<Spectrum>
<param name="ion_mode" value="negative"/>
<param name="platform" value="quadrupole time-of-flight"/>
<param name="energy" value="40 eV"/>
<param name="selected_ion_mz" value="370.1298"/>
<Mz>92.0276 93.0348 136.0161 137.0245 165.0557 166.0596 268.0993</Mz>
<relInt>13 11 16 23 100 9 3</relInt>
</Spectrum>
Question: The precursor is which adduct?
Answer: [M-H]-
Question: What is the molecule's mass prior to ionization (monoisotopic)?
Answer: 371.1369
Question: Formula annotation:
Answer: C20H21NO6
Question: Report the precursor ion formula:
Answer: C20H20NO6-
Question: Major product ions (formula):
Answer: 165.0557 C9H9O3-, 137.0245 C7H5O3-, 136.0161 C7H4O3-, 93.0348 C6H5O-, 92.0276 C6H4O-
Question: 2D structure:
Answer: c12cc(NC(=O)COc3ccc(C(=O)OCC)cc3)ccc1OCCCO2
